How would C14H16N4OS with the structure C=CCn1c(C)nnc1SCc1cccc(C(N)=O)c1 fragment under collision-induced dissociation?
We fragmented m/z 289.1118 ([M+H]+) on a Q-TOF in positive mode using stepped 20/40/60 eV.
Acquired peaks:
77.0386:19[C6H5+] 79.0542:16[C6H7+] 106.0652:32[C7H8N+] 116.0504:5[C8H6N+] 121.0109:9[C7H5S+] 134.0606:100[C8H8NO+] 149.0060:10[C8H5OS+] 272.0857:45[C14H14N3OS+] 289.1123:36[C14H17N4OS+]
Ion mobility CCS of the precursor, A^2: 157.6
